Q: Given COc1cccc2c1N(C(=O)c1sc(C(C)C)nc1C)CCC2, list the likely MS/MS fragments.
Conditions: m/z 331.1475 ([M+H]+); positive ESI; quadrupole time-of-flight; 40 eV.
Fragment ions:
mzs <- c(168.048, 149.084, 331.148, 162.055, 141.061, 162.092, 283.145, 140.053, 190.087, 148.076, 175.063, 163.099, 70.995, 164.107, 121.065, 134.061, 87.026, 170.046, 70.065, 213.079)
intensities <- c(999, 543, 446, 375, 296, 261, 245, 231, 229, 173, 163, 148, 143, 131, 110, 89, 86, 70, 68, 64)
assignment <- c("C8H10NOS+", "C9H11NO+", "C18H23N2O2S+", "C9H8NO2+", "C7H11NS+", "C10H12NO+", NA, "C7H10NS+", "C11H12NO2+", "C9H10NO+", "C10H9NO2+", "C10H13NO+", NA, "C10H14NO+", "C8H9O+", "C8H8NO+", NA, NA, NA, NA)
CCS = 175.2
